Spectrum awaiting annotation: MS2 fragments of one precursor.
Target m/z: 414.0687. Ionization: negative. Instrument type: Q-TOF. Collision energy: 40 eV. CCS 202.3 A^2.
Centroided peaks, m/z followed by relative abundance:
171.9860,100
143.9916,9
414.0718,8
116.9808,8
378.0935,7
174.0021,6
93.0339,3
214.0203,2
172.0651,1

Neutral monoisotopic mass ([M-H]-): 414.0687 + 1.0073 = 415.0760 Da
Of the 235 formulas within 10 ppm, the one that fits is C20H18ClN3O3S (+0.6 ppm, RDBE 13).
Peak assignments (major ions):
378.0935 C20H16N3O3S-, loss of hydrogen chloride (ClH)
174.0021 C9H4NOS-, loss of C11H13ClN2O2
171.9860 C9H2NOS-, loss of C11H15ClN2O2
143.9916 C8H2NS-, loss of C12H15ClN2O3
Fragment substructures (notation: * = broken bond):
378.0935 *c1ccc(-c2c[nH]cc2C(=O)N2CCN(C(=O)Oc3ccccc3)CC2)s1
174.0021 *C(=O)c1c[nH]cc1-c1ccc(*)s1
171.9860 *C(=O)c1c[nH]cc1-c1ccc(*)s1
143.9916 *c1ccc(-c2c[nH]cc2*)s1
Taken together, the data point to O=C(Oc1ccccc1)N1CCN(C(=O)c2c[nH]cc2-c2ccc(Cl)s2)CC1 (C20H18ClN3O3S).
